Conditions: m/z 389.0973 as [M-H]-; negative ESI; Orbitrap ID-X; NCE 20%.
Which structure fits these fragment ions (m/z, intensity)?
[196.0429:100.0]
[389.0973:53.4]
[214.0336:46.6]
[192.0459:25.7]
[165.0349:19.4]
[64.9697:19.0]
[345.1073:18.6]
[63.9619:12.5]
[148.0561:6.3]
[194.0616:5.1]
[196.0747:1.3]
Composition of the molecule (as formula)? C19H19FN2O4S
Which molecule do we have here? 6-fluoro-2-(1,2,3,4-tetrahydroisoquinoline-2-sulfonyl)-1,2,3,4-tetrahydroisoquinoline-8-carboxylic acid
Annotation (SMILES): O=C(O)c1cc(F)cc2c1CN(S(=O)(=O)N1CCc3ccccc3C1)CC2
